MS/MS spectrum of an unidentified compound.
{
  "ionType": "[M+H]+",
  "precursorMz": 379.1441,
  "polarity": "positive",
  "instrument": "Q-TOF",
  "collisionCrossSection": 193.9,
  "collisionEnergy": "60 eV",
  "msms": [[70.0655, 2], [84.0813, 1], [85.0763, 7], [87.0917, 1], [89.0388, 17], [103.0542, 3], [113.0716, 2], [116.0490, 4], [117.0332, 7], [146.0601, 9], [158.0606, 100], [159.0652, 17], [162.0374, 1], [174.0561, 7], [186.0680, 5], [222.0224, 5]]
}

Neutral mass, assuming [M+H]+: 379.1441 - 1.0073 = 378.1368 Da.
Mass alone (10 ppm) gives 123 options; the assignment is C17H22N4O4S, error +1.7 ppm, RDBE 9.
MS2 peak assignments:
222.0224 C10H8NO3S+, loss of C7H15N3O
158.0606 C10H8NO+, loss of C7H15N3O3S
146.0601 C9H8NO+, loss of C8H15N3O3S
116.0490 C8H6N+, loss of C9H17N3O4S
85.0763 C4H9N2+, loss of C13H14N2O4S
Fragment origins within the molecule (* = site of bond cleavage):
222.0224 *S(=O)(=O)c1ccc(-c2coc(C)n2)cc1
158.0606 *c1ccc(-c2coc(C)n2)cc1
146.0601 *c1ccc(-c2coc(*)n2)cc1
We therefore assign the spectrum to Cc1nc(-c2ccc(S(=O)(=O)NCCCN3CCNC(=O)C3)cc2)co1, a compound of formula C17H22N4O4S.
